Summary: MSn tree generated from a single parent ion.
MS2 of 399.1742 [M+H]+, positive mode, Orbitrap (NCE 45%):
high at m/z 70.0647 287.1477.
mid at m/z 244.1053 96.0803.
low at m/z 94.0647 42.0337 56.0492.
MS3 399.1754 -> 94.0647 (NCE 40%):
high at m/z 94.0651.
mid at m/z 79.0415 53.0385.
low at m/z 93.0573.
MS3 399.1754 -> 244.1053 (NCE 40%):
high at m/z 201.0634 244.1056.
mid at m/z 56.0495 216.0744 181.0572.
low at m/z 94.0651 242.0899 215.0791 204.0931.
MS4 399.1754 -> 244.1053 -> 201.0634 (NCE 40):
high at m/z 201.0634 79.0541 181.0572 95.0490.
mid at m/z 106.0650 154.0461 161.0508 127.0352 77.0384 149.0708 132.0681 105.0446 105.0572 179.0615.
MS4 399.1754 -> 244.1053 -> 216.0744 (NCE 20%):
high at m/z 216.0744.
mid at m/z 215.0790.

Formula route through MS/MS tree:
C17H22F3N6O2+ -(C11H14F3N5O2)-> C6H8N+
C17H22F3N6O2+ -(C6H9N3O2)-> C11H13F3N3+ -(C2H5N)-> C9H8F3N2+
C17H22F3N6O2+ -(C6H9N3O2)-> C11H13F3N3+ -(C2H4)-> C9H9F3N3+
1. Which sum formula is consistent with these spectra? C17H21F3N6O2
2. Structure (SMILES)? O=C(CN1CCC(c2nc(C(F)(F)F)n3c2CNCC3)CC1)Nc1ccon1
